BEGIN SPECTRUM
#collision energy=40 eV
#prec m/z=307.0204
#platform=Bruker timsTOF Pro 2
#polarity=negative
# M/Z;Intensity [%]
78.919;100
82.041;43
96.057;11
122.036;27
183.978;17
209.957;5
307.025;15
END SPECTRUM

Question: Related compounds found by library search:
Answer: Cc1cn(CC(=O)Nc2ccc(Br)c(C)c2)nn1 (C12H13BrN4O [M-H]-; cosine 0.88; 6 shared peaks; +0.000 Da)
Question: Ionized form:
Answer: [M-H]-
Question: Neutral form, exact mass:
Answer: 308.0273
Question: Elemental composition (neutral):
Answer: C12H13BrN4O
Question: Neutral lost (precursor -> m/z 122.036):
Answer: C7H8BrN
Question: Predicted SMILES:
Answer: Cc1ncn(CC(=O)Nc2ccc(Br)c(C)c2)n1
